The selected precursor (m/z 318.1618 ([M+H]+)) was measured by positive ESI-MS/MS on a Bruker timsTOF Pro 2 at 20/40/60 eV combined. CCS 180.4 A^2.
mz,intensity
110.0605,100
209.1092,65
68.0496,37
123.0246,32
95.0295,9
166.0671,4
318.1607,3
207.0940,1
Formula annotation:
C17H20FN3O2
Product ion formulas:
209.1092 C11H14FN2O+; 123.0246 C7H4FO+; 110.0605 C6H8NO+; 95.0295 C6H4F+; 68.0496 C4H6N+
Q: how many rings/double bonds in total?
9
Identified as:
1-[(3,5-dimethyl-1,2-oxazol-4-yl)methyl]-4-(3-fluorobenzoyl)piperazine
Annotated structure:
Cc1noc(C)c1CN1CCN(C(=O)c2cccc(F)c2)CC1
